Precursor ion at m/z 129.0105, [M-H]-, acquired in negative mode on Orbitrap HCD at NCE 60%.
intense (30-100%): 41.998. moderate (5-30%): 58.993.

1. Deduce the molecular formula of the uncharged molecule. C4H3FN2O2
2. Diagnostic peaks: 41.998 = cyanate
3. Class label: Organoheterocyclic compounds > Diazines > Pyrimidines and pyrimidine derivatives
4. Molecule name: 5-Fluorouracil
5. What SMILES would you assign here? O=c1[nH]cc(F)c(=O)[nH]1
